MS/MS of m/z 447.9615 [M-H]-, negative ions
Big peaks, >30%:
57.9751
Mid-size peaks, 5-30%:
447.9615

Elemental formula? C16H11ClF3N3OS3. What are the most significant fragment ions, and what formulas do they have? 57.9751 CNS-. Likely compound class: Organosulfur compounds > Thioethers > Aryl thioethers. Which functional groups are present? lactam, thioether, benzene ring, pyrazole, trifluoromethyl, aryl chloride. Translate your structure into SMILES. Cn1nc(C(F)(F)F)c(C=C2SC(=S)NC2=O)c1SCc1ccc(Cl)cc1. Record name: ADAMTS-5 inhibitor. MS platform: Orbitrap ID-X. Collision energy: 20% (normalized).
